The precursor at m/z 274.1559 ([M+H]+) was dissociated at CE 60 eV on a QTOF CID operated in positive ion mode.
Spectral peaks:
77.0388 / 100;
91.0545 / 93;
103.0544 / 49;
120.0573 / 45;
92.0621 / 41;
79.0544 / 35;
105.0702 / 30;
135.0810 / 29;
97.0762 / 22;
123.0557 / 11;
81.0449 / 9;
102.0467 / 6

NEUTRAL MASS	273.1477
FORMULA	C15H19N3O2
SMILES	COc1cc(CNC(=O)c2cc(C)nn2C)ccc1C
